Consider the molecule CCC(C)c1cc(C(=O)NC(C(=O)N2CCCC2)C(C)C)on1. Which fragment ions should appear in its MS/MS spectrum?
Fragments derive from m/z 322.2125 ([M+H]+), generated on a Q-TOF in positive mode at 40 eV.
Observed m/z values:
tall (30-100%) | 72.0805 [C4H10N+] / 167.0820 [C8H11N2O2+] / 223.1447 [C12H19N2O2+]
medium (5-30%) | 68.0127 [C3H2NO+] / 113.0346 [C4H5N2O2+] / 124.0758 [C7H10NO+] / 139.0871 [C7H11N2O+] / 152.0712 [C8H10NO2+]
Ion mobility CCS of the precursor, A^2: 184.5
